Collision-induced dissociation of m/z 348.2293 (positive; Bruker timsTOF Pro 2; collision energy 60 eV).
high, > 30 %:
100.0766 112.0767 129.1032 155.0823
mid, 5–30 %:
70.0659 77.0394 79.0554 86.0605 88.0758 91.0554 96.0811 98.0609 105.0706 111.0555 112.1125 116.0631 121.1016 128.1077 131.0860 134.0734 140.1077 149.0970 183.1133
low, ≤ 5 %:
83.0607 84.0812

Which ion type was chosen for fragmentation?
[M+H]+
Suggest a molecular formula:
C19H29N3O3
SMILES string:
Cc1cc(CCNC(=O)N2CCC(N3CCOCC3)C2)cc(C)c1O
